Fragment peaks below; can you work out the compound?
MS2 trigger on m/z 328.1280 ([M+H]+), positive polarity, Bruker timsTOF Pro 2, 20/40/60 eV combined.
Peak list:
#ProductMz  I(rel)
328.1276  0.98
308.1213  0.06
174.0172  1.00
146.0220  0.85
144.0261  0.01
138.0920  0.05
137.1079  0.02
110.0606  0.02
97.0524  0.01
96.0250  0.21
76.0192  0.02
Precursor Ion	C15H17F3N3O2+
Fragments	308.1213 C15H16F2N3O2+; 174.0172 C7H3F3NO+; 146.0220 C6H3F3N+
Neutral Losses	FH (hydrogen fluoride) to 308.1213
Formula	C15H16F3N3O2
Smiles	CN1CC2C(CCCN2C(=O)c2cccnc2C(F)(F)F)C1=O
Name	(4aR,7aS)-6-methyl-1-[2-(trifluoromethyl)pyridine-3-carbonyl]-octahydro-1H-pyrrolo[3,4-b]pyridin-5-one
